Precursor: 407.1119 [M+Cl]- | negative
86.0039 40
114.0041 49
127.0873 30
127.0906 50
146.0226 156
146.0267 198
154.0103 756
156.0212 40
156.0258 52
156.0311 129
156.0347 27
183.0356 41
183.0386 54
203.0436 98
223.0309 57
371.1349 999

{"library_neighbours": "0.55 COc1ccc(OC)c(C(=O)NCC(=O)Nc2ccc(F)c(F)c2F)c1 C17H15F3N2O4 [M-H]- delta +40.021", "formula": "C16H19F3N4O3", "fragments": "371.1349 C16H18F3N4O3-; 203.0436 C8H6F3N2O-; 146.0226 C6H3F3N-; 127.0873 C6H11N2O-", "neutral_losses": "ClH (hydrogen chloride) to 371.1349", "rdbe": "8", "smiles": "NC(=O)C1CCN(CC(=O)NCC(=O)Nc2ccc(F)c(F)c2F)CC1", "instrument": "Bruker timsTOF Pro 2", "collision_energy": "20/40/60 eV combined", "ccs": "187.2"}
